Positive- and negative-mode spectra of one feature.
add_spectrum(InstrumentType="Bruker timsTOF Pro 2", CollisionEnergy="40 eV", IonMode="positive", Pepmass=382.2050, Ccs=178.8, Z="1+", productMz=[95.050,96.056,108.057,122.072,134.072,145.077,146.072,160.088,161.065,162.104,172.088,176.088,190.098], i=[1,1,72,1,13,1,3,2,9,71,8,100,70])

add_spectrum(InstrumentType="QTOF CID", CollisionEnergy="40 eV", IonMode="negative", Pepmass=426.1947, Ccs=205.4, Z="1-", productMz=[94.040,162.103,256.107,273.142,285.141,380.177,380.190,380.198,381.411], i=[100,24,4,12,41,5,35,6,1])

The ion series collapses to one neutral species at 381.1977 from 382.2050 as [M+H]+, 381.1965 from 426.1947 as [M+HCOO]-.
- Write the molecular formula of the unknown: C21H24FN5O
- Formula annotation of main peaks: from the [M+HCOO]- precursor, 380.190 C21H23FN5O-; 285.141 C17H18FN2O-; 273.142 C16H18FN2O-; 162.103 C9H12N3-; 94.040 C4H4N3-
- SMILES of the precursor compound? Cn1cc(CCNC(=O)C2CCN(c3cnccn3)CC2)c2ccc(F)cc21
